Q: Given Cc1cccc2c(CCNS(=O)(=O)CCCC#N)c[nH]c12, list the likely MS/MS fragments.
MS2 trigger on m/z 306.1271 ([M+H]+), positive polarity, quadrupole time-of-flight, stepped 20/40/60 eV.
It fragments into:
(91.054,0.02)
(115.055,0.04)
(116.062,0.04)
(117.059,0.03)
(130.066,0.03)
(131.073,0.02)
(131.086,0.03)
(142.066,0.04)
(143.073,0.45)
(145.087,0.06)
(157.089,0.04)
(158.097,1.00)
(306.128,0.06)
CCS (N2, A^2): 162.6
